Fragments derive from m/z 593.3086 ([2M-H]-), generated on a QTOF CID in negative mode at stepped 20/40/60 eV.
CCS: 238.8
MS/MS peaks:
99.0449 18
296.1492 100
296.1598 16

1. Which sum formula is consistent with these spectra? C15H23NO5
2. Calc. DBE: 5
3. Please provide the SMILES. O=C(OC1CCC1)N1CCCC(O)(C2(C(=O)O)CCC2)C1
